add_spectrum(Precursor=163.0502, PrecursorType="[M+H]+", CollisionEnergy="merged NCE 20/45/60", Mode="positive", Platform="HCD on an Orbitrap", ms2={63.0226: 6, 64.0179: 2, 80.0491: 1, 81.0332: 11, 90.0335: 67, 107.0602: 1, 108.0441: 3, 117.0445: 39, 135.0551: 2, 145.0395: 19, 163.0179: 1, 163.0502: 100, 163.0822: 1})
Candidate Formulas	C8H6N2O2 (0.0 ppm)
Formula	C8H6N2O2
Name	1H-Indazole-7-carboxylic acid
Smiles	c1n[nH]c2c(C(=O)O)cccc12
